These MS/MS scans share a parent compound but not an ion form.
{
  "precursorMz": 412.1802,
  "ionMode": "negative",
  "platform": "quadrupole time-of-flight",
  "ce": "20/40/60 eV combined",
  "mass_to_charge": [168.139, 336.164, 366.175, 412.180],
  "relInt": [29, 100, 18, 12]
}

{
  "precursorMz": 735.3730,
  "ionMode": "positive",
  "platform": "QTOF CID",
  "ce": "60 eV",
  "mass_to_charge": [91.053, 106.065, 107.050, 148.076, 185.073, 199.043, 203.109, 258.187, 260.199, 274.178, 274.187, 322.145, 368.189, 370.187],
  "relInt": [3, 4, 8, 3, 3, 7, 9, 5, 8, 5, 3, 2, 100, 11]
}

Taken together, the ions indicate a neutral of 367.1820 from 412.1802 as [M+HCOO]-, 367.1829 from 735.3730 as [2M+H]+.
Formula	C19H29NO4S
Fragments	from the [2M+H]+ precursor, 368.189 C19H30NO4S+, 260.199 C17H26NO+, 258.187 C17H24NO+, 199.043 C9H11O3S+, 107.050 C7H7O+
Smiles	C(O)CS(=O)(=O)c1ccc(CNC(=O)CC(C)C2CCCCC2)cc1
